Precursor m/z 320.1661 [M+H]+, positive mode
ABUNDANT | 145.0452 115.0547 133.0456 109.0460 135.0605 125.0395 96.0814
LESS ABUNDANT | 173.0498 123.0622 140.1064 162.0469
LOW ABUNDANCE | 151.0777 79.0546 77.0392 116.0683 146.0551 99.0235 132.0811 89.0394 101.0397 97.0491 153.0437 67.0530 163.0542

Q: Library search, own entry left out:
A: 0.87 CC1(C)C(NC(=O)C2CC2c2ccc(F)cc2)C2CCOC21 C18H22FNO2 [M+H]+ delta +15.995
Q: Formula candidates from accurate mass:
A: C18H22FNO3 (+1.4 ppm), C10H21N7O5 (-5.0 ppm), C18H25NO2S (-5.6 ppm), C11H25N7S2 (-7.7 ppm); 28 CHNOPSFCl formulas within 10 ppm
Q: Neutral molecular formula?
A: C18H22FNO3
Q: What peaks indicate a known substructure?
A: 109.0460 = fluorobenzyl
Q: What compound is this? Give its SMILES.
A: C(CC1CCCN(C(=O)C2CC2c2cccc(F)c2)C1)C(=O)O
Q: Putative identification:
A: 3-{1-[2-(3-fluorophenyl)cyclopropanecarbonyl]piperidin-3-yl}propanoic acid
Q: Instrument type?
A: Bruker timsTOF Pro 2
Q: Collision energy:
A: 60 eV
Q: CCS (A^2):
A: 175.7
